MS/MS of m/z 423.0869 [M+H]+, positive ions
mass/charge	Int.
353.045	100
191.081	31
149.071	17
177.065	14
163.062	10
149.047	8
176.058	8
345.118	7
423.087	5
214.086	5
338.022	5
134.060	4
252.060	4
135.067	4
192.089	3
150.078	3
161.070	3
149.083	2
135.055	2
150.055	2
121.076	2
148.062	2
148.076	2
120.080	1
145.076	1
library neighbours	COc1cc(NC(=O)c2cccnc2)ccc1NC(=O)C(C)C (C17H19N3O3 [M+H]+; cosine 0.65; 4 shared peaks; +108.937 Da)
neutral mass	422.0800
formula	C20H20Cl2N2O4
groups	amide; lactam; benzene ring; aryl chloride
smiles	CN1C(=O)C(C)(C)COc2cc(NC(=O)COc3ccc(Cl)cc3Cl)ccc21
instrument	Orbitrap ID-X
collision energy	merged NCE 20/30/60
